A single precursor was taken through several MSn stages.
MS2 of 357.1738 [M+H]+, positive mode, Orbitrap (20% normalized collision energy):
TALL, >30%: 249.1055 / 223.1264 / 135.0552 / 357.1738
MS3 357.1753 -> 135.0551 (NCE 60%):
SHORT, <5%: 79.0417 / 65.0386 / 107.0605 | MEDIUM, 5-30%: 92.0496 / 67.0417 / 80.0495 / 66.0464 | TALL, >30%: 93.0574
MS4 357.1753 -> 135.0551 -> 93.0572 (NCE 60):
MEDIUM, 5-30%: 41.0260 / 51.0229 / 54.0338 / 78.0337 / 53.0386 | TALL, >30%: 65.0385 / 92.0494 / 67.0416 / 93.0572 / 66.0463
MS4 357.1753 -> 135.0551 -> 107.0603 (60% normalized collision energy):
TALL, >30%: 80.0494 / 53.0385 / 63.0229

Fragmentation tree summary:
C19H25N4OS+ -(C12H18N2S)-> C7H7N2O+ -(CNO)-> C6H7N+
C19H25N4OS+ -(C12H18N2S)-> C7H7N2O+ -(CO)-> C6H7N2+
1. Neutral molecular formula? C19H24N4OS
2. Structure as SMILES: O=C(NCc1ccncc1)N1CCC(c2nc3c(s2)CCCC3)CC1
